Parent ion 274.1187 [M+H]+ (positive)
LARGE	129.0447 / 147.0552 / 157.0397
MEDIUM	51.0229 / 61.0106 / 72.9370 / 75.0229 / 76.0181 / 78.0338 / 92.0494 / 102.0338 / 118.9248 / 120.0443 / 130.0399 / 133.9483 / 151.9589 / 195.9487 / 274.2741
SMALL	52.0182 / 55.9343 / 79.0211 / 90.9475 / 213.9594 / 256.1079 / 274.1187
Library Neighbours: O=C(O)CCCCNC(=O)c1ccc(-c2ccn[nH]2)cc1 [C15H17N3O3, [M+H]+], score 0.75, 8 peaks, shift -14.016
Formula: C14H15N3O3
Neutral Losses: H2O (water) to 256.1079
Smiles: O=C(O)CCCCNC(=O)c1ccc2nccnc2c1
Instrument: Orbitrap ID-X, MSn scans merged into one pseudo-MS2
Collision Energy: stepped or merged NCE 15/20/40/60
